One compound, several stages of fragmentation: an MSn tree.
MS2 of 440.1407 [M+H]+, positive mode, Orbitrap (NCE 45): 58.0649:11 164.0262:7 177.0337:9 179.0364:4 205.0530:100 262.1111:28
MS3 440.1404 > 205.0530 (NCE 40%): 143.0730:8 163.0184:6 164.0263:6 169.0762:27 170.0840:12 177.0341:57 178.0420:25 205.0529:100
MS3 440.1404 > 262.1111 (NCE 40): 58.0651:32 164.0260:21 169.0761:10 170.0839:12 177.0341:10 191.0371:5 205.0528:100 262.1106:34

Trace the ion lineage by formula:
C23H24Cl2N5+ -(C12H14ClN3)-> C11H10ClN2+
C23H24Cl2N5+ -(C9H7ClN2)-> C14H17ClN3+
Question: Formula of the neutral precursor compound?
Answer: C23H23Cl2N5
Question: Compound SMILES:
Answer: CN(CCNc1ccnc2cc(Cl)ccc12)CCNc1ccnc2cc(Cl)ccc12
